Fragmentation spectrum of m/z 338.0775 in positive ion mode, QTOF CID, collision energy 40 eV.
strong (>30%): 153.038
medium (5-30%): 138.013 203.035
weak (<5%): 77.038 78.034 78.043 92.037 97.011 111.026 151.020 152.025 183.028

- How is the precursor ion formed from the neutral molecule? [M+H]+
- Theoretical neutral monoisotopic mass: 337.0697
- Which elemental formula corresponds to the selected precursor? C15H14F2N3O2S+
- Which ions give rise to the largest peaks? 203.035 C9H9F2OS+
- Give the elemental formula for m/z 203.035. C9H9F2OS+
- Loss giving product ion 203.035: C6H5N3O
- State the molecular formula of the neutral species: C15H13F2N3O2S
- how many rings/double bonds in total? 10
- Which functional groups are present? methoxy, thioether, benzene ring, pyridine
- Give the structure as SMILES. O(C)c1cc(Cn2nc3ccccn3c2=O)ccc1SC(F)F
- Proposed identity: 2-({4-[(difluoromethyl)sulfanyl]-3-methoxyphenyl}methyl)-2H,3H-[1,2,4]triazolo[4,3-a]pyridin-3-one
